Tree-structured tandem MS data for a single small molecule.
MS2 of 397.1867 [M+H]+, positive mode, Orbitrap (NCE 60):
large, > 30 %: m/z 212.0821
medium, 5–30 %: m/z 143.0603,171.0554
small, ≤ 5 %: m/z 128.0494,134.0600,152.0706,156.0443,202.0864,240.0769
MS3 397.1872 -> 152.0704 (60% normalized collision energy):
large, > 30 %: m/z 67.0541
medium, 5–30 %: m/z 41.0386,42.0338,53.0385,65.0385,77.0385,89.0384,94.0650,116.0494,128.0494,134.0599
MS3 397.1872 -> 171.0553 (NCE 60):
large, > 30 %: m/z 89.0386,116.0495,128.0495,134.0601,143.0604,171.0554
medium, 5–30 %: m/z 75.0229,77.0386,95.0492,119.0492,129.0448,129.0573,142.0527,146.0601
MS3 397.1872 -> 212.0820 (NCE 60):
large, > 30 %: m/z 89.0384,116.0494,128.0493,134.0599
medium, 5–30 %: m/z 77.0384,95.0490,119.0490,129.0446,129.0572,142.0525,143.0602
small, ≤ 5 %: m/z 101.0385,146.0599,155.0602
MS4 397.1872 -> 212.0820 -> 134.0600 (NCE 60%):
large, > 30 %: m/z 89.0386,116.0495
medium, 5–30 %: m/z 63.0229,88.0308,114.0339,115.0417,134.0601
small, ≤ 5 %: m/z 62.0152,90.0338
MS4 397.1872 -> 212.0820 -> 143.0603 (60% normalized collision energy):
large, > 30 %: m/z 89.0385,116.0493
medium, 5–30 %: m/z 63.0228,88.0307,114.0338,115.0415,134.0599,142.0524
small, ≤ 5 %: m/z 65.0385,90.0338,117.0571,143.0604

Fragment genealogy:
C21H25N4O4+ -(C13H15N3O2)-> C8H10NO2+
C21H25N4O4+ -(C11H18N2O3)-> C10H7N2O+
C21H25N4O4+ -(C9H15NO3)-> C12H10N3O+ -(C4H2N2)-> C8H8NO+
C21H25N4O4+ -(C9H15NO3)-> C12H10N3O+ -(C3H3NO)-> C9H7N2+
- MolecularFormula: C21H24N4O4
- Compound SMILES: CCOC(=O)C1CCCN(C(=O)Cn2ccc3ccc(-c4nnc(C)o4)cc32)C1
- Name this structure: ETHYL 1-{2-[6-(5-METHYL-1,3,4-OXADIAZOL-2-YL)-1H-INDOL-1-YL]ACETYL}PIPERIDINE-3-CARBOXYLATE
